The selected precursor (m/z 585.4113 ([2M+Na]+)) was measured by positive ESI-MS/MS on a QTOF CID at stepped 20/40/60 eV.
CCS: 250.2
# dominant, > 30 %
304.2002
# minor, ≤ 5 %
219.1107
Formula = C15H27N3O2
Groups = amide, urea
Smiles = O=C(CCNC(=O)NC1CCCC1)NC1CCCCC1
